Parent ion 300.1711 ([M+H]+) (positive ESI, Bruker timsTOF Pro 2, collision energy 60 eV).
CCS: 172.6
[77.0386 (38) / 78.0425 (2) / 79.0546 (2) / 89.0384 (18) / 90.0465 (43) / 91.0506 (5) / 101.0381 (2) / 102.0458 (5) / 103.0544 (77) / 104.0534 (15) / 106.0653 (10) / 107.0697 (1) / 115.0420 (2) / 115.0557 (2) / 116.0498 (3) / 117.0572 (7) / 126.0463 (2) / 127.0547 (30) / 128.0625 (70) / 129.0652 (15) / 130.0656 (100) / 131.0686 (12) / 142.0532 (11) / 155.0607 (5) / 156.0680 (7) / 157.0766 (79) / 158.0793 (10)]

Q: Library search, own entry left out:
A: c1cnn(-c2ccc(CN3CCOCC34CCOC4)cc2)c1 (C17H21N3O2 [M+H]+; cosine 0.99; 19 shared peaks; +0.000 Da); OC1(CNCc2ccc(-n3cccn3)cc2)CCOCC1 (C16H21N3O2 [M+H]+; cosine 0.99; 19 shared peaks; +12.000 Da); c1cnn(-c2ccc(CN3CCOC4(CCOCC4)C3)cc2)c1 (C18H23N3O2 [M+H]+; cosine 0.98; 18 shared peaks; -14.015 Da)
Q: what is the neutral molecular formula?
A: C17H21N3O2
Q: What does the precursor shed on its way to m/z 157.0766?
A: C7H13NO2
Q: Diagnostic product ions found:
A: 77.0386 = phenyl
Q: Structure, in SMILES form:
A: COC(=O)C1CCCCN1Cc1ccc(-n2cccn2)cc1
